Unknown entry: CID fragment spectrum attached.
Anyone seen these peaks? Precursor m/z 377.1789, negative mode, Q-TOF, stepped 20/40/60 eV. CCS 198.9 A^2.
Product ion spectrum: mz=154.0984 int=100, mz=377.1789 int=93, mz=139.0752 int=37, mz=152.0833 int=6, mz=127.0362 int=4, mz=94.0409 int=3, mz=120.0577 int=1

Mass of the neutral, [M-H]- basis: 377.1789 + 1.0073 = 378.1862 Da
Taking C19H24F2N4O2 from the 73 candidates at 10 ppm (-1.5 ppm error, RDBE 9).
Main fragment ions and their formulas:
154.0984 C7H12N3O-, loss of C12H11F2NO
152.0833 C7H10N3O-, loss of C12H13F2NO
127.0362 C7H5F2-, loss of C12H18N4O2
Fragment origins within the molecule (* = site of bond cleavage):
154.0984 *Nc1cc(CCOC)nn1C
152.0833 *Nc1cc(CCOC)nn1C
127.0362 *C(*)c1cc(F)ccc1F
The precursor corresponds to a C19H24F2N4O2 species with structure c1(C2CCCN(C(=O)Nc3cc(CCOC)nn3C)C2)cc(F)ccc1F.
A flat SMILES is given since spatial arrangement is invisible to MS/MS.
